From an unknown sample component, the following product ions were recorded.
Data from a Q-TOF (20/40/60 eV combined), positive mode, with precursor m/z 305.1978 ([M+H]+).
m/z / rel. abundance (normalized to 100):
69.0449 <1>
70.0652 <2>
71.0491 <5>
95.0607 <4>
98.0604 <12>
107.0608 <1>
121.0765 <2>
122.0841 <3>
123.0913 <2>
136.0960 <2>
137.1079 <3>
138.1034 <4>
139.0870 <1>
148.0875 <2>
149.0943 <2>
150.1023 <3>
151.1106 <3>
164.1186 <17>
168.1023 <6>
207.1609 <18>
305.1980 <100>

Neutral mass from [M+H]+: 305.1978 - 1.0073 = 304.1905 Da.
10 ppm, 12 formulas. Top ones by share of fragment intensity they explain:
C13H25FN4O3 -1.8 ppm, 46%
C16H24N4O2 +2.0 ppm, 90%
C9H21FN10O +7.0 ppm, 82%
C11H22F2N8 -9.9 ppm, 63%
Most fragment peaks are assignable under C16H24N4O2, so it is kept (+2.0 ppm, RDBE 7).
The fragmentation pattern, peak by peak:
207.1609 C11H19N4+, loss of C5H6O2
168.1023 C9H14NO2+, loss of C7H11N3
164.1186 C9H14N3+, loss of C7H11NO2
138.1034 C7H12N3+, loss of C9H13NO2
122.0841 C7H10N2+, loss of C9H15N2O2
98.0604 C5H8NO+, loss of C11H17N3O
95.0607 C5H7N2+, loss of C11H18N2O2
71.0491 C4H7O+, loss of C12H18N4O
Fragmentation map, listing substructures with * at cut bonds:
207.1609 *N1CCN(c2ccnc(C(C)C)n2)CC1
168.1023 *CCN(CC*)C(=O)C1CCCO1
138.1034 *N(*)c1ccnc(C(C)C)n1
122.0841 *c1ccnc(C(C)C)n1
Candidate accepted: CC(C)c1nccc(N2CCN(C(=O)C3CCCO3)CC2)n1, C16H24N4O2.
